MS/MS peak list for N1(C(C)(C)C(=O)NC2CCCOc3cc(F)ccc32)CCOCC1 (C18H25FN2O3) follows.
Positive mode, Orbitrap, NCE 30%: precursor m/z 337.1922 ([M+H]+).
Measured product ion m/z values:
strong (>30%): 128.1070 [C7H14NO+] 165.0711 [C10H10FO+]
medium (5-30%): 173.1287 [C8H17N2O2+]
weak (<5%): 337.1926 [C18H26FN2O3+]
